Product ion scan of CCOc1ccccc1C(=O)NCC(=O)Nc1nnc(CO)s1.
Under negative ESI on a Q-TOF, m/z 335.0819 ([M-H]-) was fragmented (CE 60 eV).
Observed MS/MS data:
#ProductMz;int;assignment
72.986;0.16;
92.025;0.02;
102.034;0.46;C7H4N-
105.035;0.06;C7H5O-
105.037;0.02;
117.036;0.02;C8H5O-
117.047;0.05;
118.028;0.11;
118.031;0.04;C7H4NO-
130.005;0.04;
130.007;0.03;C3H4N3OS-
131.037;0.35;
132.046;0.03;C8H6NO-
133.065;0.49;C9H9O-
160.076;0.05;C10H10NO-
161.031;0.04;
175.027;0.83;
200.047;1.00;
204.067;0.06;C11H10NO3-
CCS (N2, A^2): 177.4
